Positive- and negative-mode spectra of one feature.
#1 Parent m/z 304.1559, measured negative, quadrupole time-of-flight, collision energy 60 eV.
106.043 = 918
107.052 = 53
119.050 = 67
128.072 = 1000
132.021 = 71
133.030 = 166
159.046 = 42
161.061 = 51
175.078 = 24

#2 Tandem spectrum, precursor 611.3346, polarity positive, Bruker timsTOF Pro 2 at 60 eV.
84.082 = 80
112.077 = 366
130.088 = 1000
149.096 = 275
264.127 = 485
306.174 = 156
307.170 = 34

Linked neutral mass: 305.1632 from 304.1559 as [M-H]-, 305.1637 from 611.3346 as [2M+H]+
FORMULA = C17H23NO4
FRAGMENTS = from the [2M+H]+ precursor, 306.174 C17H24NO4+; 264.127 C14H18NO4+; 149.096 C10H13O+; 130.088 C6H12NO2+; 112.077 C6H10NO+
SMILES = C(=O)(O)C1CCN(C(=O)Cc2cccc(OC(C)C)c2)CC1
